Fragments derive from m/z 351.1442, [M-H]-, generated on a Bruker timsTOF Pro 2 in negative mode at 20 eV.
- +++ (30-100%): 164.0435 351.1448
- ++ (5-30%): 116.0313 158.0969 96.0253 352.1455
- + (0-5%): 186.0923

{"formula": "C17H19F3N4O", "smiles": "CC1(C)CC(NC(=O)Nc2ccn(CC(F)(F)F)n2)c2ccccc21"}
